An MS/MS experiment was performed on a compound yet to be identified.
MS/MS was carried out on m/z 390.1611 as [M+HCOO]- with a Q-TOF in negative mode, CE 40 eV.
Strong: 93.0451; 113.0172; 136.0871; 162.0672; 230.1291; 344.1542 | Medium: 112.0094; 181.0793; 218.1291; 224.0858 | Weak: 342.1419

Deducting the [M+HCOO]- adduct from the precursor gives 390.1611 - 44.9982 = 345.1629 Da.
Of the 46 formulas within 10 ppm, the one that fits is C17H23N5OS (+1.6 ppm, RDBE 9).
Annotated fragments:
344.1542 C17H22N5OS-, loss of formic acid from the adduct (CH2O2)
162.0672 C8H8N3O-, loss of C10H16N2O2S
136.0871 C7H10N3-, loss of C11H14N2O3S
113.0172 C4H5N2S-, loss of C14H19N3O3
93.0451 C5H5N2-, loss of C13H19N3O3S
Fragment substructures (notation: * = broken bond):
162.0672 *C(=O)NCCNc1ccncc1
136.0871 *NCCNc1ccncc1
113.0172 *N(*)c1nc(C)cs1
93.0451 *Nc1ccncc1
The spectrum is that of 1-(4-methyl-1,3-thiazol-2-yl)-N-{2-[(pyridin-4-yl)amino]ethyl}piperidine-4-carboxamide, C17H23N5OS, SMILES Cc1csc(N2CCC(C(=O)NCCNc3ccncc3)CC2)n1.
